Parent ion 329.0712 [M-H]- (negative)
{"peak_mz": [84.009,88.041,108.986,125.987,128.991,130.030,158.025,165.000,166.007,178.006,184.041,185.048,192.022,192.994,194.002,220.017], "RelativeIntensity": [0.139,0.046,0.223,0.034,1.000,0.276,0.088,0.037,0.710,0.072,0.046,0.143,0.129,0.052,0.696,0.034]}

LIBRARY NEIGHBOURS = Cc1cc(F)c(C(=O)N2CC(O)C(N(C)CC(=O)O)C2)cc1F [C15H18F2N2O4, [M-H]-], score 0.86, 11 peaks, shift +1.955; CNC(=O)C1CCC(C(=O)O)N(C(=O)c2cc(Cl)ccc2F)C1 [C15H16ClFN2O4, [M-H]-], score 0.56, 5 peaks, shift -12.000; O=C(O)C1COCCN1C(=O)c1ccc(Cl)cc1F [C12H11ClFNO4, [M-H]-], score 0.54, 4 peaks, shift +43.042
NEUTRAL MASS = 330.0783
FORMULA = C14H16ClFN2O4
GROUPS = carboxylic acid; amide; alcohol; tertiary amine; benzene ring; pyrrolidine; aryl fluoride
SMILES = c1(F)cc(Cl)ccc1C(=O)N1CC(O)C(N(C)CC(=O)O)C1
INSTRUMENT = Bruker timsTOF Pro 2
COLLISION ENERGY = 40 eV
CCS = 179.1
